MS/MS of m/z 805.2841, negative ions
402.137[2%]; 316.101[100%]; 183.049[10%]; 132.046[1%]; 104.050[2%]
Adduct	[2M-H]-
Formula	C21H25NO5S
Rdbe	10
Groups	carboxylic acid, amide, sulfone, benzene ring
Smiles	CC(CN(Cc1ccccc1)C(=O)c1ccc(S(=O)(=O)C(C)C)cc1)C(=O)O
Instrument	Bruker timsTOF Pro 2
Collision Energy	60 eV
Ccs	275.7
